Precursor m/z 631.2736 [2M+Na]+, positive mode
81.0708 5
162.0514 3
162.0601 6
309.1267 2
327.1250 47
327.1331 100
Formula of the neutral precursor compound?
C16H20N2O4
Structure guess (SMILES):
O=C(CN1CCCCC1=O)NCCc1ccc(C(=O)O)cc1
Which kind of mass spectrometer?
Bruker timsTOF Pro 2
Energy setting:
60 eV
Collision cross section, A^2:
232.4
